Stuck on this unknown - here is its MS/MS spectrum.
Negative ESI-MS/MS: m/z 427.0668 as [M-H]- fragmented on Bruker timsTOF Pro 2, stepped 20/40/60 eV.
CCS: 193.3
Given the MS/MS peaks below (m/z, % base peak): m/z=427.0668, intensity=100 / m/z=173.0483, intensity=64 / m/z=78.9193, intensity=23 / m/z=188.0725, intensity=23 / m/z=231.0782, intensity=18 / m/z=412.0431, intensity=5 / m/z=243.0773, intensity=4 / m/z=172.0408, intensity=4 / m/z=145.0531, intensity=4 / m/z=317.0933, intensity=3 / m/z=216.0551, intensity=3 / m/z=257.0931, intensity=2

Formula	C21H21BrN2O3
Smiles	COc1cccc2c(=O)c(C)c(C(=O)NC(C)Cc3ccccc3Br)[nH]c12
